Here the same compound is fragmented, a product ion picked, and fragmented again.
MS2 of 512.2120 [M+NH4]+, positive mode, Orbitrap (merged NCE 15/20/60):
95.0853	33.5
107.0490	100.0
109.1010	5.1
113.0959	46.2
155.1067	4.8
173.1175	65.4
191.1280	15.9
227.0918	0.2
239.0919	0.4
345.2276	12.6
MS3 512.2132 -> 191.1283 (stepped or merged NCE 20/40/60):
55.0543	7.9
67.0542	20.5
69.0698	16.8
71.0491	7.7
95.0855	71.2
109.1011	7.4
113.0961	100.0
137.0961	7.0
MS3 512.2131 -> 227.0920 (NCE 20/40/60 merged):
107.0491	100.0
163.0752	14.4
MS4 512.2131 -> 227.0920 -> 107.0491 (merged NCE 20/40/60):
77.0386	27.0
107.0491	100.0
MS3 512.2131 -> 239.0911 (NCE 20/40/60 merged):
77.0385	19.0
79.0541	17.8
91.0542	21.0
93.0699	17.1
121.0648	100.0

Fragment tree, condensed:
C24H34NO11+ -(C13H19NO6)-> C11H15O5+ -(C4H8O4)-> C7H7O+
C24H34NO11+ -(C12H19NO6)-> C12H15O5+
Question: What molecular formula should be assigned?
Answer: C24H30O11
Question: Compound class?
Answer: Carbohydrates and carbohydrate conjugates
Question: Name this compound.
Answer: challenge-204
Question: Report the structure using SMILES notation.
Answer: CC(O)C(O)(Cc1ccc(O)cc1)C(=O)OCc1ccc(OC2OC(CO)C(O)C(O)C2O)cc1
